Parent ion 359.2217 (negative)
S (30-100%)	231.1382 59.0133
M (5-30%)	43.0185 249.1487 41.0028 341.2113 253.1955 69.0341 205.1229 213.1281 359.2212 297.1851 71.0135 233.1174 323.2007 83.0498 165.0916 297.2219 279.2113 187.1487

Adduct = [M-H]-
Candidate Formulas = C23H33FS (+0.8 ppm), C15H29FN6O3 (+1.3 ppm), C12H30F2N6O4 (-1.9 ppm), C22H32O4 (-3.0 ppm), C18H28N6O2 (+4.4 ppm); 13 CHNOPSFCl formulas within 5 ppm
Formula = C22H32O4
Fragments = 231.1382 C15H19O2-; 59.0133 C2H3O2-; 43.0185 C2H3O-
Class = Fatty Acyls / Eicosanoids
Smiles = CC#CCC(C)C(O)C=CC1C(O)CC2CC(=CCCCC(=O)O)CC21
Name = Iloprost
Instrument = Orbitrap ID-X
Collision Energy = NCE 45%
